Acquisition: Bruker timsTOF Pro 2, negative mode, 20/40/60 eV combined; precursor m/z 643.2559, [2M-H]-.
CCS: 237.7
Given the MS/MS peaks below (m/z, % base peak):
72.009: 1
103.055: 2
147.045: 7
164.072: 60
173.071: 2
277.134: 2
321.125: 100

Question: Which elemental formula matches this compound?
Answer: C19H18N2O3
Question: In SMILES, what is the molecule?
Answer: O=C(Cc1c[nH]c2ccccc12)NC(Cc1ccccc1)C(=O)O
Question: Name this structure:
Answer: indole-3-acetyl-phenylalanine
